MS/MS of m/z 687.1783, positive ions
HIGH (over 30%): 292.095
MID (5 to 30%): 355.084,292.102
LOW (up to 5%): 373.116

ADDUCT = [2M+Na]+
FORMULA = C15H16N4O3S
INSTRUMENT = Bruker timsTOF Pro 2
COLLISION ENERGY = 60 eV
CCS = 234.7
